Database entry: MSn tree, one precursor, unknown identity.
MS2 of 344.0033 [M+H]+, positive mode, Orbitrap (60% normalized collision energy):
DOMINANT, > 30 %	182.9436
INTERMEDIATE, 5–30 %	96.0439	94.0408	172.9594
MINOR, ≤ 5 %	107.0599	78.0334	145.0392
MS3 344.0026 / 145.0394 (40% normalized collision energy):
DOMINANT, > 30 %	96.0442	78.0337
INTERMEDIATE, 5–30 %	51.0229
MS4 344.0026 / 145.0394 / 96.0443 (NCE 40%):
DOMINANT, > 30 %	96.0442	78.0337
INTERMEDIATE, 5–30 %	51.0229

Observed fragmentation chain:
C15H11BrN3O2+, minus C7H6BrNO gives C8H5N2O+
Formula	C15H10BrN3O2
Smiles	O=C(Nc1cc(-c2ccccn2)no1)c1ccccc1Br
Name	2-BROMO-N-[3-(PYRIDIN-2-YL)-1,2-OXAZOL-5-YL]BENZAMIDE
